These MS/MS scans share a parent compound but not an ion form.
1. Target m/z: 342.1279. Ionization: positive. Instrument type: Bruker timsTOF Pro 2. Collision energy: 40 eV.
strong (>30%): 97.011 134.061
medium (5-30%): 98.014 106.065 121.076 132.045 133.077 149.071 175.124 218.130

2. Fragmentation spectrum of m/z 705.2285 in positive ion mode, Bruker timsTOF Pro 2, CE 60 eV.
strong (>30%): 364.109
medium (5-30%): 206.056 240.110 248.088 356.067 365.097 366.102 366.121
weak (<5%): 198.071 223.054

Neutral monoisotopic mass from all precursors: 341.1206 from 342.1279 as [M+H]+, 341.1196 from 705.2285 as [2M+Na]+.
1. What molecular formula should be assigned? C18H19N3O2S
2. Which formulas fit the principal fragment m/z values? from the [2M+Na]+ precursor, 364.109 C18H19N3NaO2S+; 240.110 C12H15N3NaO+
3. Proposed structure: s1cccc1CC(=O)Nc1c(C)cccc1-c1nc(C(C)C)no1
